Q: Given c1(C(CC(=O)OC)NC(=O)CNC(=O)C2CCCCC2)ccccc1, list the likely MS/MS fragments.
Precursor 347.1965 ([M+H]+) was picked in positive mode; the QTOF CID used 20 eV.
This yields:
83.086(10)
106.066(13)
121.065(59)
131.050(9)
163.076(100)
168.103(49)
180.103(84)
237.124(12)
Collision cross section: 190.0
